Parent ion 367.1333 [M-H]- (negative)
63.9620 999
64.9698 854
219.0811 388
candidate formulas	C17H24N2O5S (0.0 ppm), C13H20F4N6S (-0.1 ppm), C11H25N6O4PS (+2.8 ppm), C12H24F4N2O4S (+3.5 ppm), C20H23F3OS (-4.3 ppm); 52 CHNOPSFCl formulas within 5 ppm
formula	C17H24N2O5S
fragments	219.0811 C8H15N2O3S-; 64.9698 HO2S-; 63.9620 O2S-
smiles	Cc1cc(S(=O)(=O)N2CCC3OCCN(C)C3C2)cc(C(=O)O)c1C
instrument	Orbitrap ID-X
collision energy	NCE 60%
